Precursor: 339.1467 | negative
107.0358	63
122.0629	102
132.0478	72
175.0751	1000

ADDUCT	[M-H]-
CANDIDATE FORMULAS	C10H22ClFN8O2 (+0.4 ppm), C18H20N4O3 (+1.3 ppm), C15H21FN4O4 (-2.1 ppm), C13H29ClN4S2 (+5.2 ppm), C15H30ClO4P (-9.0 ppm); 51 CHNOPSFCl formulas within 10 ppm
FORMULA	C18H20N4O3
FRAGMENTS	122.0629 C7H8NO-
GROUPS	amide; methoxy; benzene ring; pyridine; pyrazole
SMILES	COc1cccc(NC(=O)Cc2c(C)nc3c(c2C)c(=O)[nH]n3C)c1
INSTRUMENT	Bruker timsTOF Pro 2
COLLISION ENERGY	60 eV
CCS	190.2
